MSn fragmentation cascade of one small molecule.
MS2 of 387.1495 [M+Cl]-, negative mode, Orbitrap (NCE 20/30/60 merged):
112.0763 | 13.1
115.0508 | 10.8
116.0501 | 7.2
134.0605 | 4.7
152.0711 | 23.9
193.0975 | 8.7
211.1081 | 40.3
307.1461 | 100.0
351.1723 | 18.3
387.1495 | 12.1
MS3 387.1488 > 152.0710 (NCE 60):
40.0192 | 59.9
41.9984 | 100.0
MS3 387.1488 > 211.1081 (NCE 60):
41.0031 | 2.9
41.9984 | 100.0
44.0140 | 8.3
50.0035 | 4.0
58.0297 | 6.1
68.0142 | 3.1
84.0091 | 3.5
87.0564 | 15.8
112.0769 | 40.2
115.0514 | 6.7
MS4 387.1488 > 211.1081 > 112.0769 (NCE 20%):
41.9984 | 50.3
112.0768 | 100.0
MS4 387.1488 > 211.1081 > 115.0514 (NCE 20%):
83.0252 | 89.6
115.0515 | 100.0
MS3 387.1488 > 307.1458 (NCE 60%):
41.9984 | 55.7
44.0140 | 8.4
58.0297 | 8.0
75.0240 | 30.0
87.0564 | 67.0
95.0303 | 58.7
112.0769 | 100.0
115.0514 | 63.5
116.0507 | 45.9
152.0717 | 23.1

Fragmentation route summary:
C18H25ClFN2O4- -(C10H15ClFNO2)-> C8H10NO2-
C18H25ClFN2O4- -(C8H10ClFO)-> C10H15N2O3- -(C4H5NO2)-> C6H10NO-
C18H25ClFN2O4- -(C8H10ClFO)-> C10H15N2O3- -(C6H8O)-> C4H7N2O2-
C18H25ClFN2O4- -(C2H5ClO)-> C16H20FN2O3-
Which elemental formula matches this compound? C18H25FN2O4
What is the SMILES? CC(O)C(NC(=O)C1CCCC1)C(=O)NCC(O)c1ccccc1F
